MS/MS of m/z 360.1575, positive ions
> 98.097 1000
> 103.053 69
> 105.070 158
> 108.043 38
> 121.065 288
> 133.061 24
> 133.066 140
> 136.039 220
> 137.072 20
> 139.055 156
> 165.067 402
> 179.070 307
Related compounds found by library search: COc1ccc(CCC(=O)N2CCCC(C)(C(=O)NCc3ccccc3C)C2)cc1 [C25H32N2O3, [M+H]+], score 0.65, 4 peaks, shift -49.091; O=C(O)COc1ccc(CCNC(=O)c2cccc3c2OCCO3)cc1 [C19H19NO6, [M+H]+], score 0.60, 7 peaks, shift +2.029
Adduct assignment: [M+H]+
What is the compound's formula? C18H21N3O5
Which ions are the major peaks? 179.070 C10H11O3+, 165.067 C8H9N2O2+, 136.039 C7H6NO2+, 121.065 C8H9O+, 105.070 C8H9+
If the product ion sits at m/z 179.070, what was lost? C8H11N3O2
Q: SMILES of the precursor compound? Cc1c(C)nn(C)c(=O)c1C(=O)NCCc1ccc(OCC(=O)O)cc1
Which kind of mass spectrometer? Bruker timsTOF Pro 2
Collision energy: 40 eV
CCS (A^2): 179.0
